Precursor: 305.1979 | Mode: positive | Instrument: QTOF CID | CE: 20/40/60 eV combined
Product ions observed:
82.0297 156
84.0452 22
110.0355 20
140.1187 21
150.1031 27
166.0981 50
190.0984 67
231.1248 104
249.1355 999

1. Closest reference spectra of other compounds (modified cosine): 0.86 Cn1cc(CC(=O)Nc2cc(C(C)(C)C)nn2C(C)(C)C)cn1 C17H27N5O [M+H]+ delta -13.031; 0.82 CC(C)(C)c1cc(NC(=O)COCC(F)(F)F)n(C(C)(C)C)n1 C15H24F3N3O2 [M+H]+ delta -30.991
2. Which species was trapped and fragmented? [M+H]+
3. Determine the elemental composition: C16H24N4O2
4. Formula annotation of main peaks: 249.1355 C12H17N4O2+, 231.1248 C12H15N4O+, 82.0297 C4H4NO+
5. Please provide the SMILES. Cc1cc(C(=O)Nc2cc(C(C)(C)C)nn2C(C)(C)C)on1
